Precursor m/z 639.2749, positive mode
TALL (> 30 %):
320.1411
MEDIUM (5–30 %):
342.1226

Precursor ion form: [2M+H]+. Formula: C16H18FN3O3. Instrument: Bruker timsTOF Pro 2. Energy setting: 20 eV. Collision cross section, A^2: 234.1.
